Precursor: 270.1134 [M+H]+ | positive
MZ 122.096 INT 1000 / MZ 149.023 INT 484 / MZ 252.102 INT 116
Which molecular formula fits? C16H15NO3. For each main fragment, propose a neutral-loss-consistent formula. 252.102 C16H14NO2+, 149.023 C8H5O3+, 122.096 C8H12N+. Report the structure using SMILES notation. Cc1cccc(C)c1NC(=O)c1ccccc1C(=O)O. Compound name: Ftaxilide. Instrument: Orbitrap ID-X. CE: 15% (normalized).
